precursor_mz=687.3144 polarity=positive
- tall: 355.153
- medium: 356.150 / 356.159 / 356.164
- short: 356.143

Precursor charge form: [2M+Na]+. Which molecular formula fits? C20H20N4O. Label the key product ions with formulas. 355.153 C20H20N4NaO+. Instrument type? Bruker timsTOF Pro 2. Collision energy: 40 eV. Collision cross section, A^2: 249.7.
